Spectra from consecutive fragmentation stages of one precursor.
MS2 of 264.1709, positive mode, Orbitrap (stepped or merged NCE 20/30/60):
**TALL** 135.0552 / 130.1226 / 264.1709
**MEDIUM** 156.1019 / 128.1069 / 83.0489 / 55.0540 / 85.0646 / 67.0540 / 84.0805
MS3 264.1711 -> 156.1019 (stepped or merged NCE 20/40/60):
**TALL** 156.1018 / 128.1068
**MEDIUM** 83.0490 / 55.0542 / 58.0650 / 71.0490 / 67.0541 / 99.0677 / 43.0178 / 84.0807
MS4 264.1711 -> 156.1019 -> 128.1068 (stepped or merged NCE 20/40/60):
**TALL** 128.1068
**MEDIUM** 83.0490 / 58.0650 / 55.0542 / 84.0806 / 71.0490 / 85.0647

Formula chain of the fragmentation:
C14H22N3O2+ -(C6H8N2)-> C8H14NO2+ -(CO)-> C7H14NO+
Q: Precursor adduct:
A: [M+H]+
Q: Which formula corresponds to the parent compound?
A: C14H21N3O2
Q: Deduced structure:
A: CCN(CC1CCCO1)C(=O)Nc1ccncc1C
